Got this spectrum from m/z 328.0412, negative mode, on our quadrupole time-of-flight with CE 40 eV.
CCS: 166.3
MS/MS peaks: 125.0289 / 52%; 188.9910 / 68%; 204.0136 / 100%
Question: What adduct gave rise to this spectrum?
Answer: [M-H]-
Question: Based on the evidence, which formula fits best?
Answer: C12H12FN3O5S
Question: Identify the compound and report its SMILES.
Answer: COc1ccc(S(=O)(=O)Nc2cc(C(=O)O)n(C)n2)cc1F
